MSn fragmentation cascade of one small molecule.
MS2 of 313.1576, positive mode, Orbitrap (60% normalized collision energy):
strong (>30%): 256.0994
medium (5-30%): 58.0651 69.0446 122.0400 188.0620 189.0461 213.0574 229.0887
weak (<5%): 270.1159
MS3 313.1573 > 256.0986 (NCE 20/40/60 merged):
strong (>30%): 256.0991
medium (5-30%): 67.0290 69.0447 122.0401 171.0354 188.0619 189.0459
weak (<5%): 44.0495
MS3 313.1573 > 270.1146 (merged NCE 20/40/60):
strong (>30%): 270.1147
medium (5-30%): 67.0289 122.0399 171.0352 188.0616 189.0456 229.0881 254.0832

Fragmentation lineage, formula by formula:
C16H18FN6+ -(C3H7N)-> C13H11FN5+
C16H18FN6+ -(C2H5N)-> C14H13FN5+
adduct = [M+H]+
formula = C16H17FN6
smiles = CN1CCN(c2nc(N)c(C#N)c(-c3ccc(F)cc3)n2)CC1
